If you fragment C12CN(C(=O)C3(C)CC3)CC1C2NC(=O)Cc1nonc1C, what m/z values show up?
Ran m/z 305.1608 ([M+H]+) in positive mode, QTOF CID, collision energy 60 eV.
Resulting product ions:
Abundant (over 30%) | 80.0504 [C5H6N+] / 82.0662 [C5H8N+] / 83.0496 [C5H7O+]
Less abundant (5 to 30%) | 67.0425 [C4H5N+] / 84.0324 [C3H4N2O+] / 96.0451 [C5H6NO+] / 97.0403 [C4H5N2O+] / 112.0760 [C6H10NO+]
CCS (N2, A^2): 180.8
